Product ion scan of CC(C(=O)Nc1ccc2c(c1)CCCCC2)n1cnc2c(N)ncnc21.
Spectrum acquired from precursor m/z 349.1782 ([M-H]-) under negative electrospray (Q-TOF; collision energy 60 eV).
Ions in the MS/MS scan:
Mass = 134.0474, 107.0368, 92.0250
intensity = 100, 25, 7
